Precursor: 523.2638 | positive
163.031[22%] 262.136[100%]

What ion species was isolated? [2M+H]+. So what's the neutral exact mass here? 261.1277. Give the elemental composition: C14H16FN3O. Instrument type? Bruker timsTOF Pro 2. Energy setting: stepped 20/40/60 eV. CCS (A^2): 221.1.
